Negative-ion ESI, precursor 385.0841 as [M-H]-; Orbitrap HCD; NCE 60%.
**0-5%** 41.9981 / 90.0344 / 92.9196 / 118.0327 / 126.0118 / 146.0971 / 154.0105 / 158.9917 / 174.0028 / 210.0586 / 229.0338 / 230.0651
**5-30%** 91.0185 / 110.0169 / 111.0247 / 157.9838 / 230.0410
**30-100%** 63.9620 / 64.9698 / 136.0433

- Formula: C17H17F3N2O3S
- Which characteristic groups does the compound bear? amide; sulfonamide; benzene ring; aryl fluoride
- Translate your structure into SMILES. CCC(C)NS(=O)(=O)c1ccc(F)c(C(=O)Nc2ccc(F)c(F)c2)c1
